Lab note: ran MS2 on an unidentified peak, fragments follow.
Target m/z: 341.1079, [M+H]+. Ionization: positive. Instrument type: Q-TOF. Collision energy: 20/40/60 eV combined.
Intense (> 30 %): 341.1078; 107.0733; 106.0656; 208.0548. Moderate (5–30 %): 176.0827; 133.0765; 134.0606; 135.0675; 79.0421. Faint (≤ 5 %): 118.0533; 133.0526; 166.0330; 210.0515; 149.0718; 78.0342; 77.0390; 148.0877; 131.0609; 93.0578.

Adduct [M+H]+ -> M = 341.1079 - 1.0073 = 340.1006 Da
Of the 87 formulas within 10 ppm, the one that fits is C17H16N4O2S (+3.6 ppm, RDBE 12).
Main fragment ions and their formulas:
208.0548 C9H10N3OS+, loss of C8H7NO
134.0606 C8H8NO+, loss of C9H9N3OS
133.0765 C8H9N2+, loss of C9H8N2O2S
107.0733 C7H9N+, loss of C10H8N3O2S
106.0656 C7H8N+, loss of C10H9N3O2S
Q: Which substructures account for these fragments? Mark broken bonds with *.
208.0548 *Nc1nc(-c2ccc(OC)cc2)ns1
134.0606 *C(=O)c1ccncc1CC
107.0733 *c1ccncc1CC
106.0656 *c1ccncc1CC
Structure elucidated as CCc1cnccc1C(=O)Nc1nc(-c2ccc(OC)cc2)ns1; its formula is C17H16N4O2S.
